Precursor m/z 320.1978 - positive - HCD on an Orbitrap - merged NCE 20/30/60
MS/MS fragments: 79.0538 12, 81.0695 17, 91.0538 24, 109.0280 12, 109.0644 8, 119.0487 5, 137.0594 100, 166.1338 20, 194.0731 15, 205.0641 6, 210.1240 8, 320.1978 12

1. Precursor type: [M+H]+
2. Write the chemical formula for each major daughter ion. 210.1240 C10H16N3O2+; 166.1338 C9H16N3+; 137.0594 C8H9O2+; 109.0644 C7H9O+; 109.0280 C6H5O2+; 91.0538 C7H7+; 81.0695 C6H9+; 79.0538 C6H7+
3. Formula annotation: C17H25N3O3
4. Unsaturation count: 7
5. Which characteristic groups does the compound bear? amide, urea, piperidine, furan
6. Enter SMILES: CCCc1occc1C(=O)N1CCC(N2CCCNC2=O)CC1
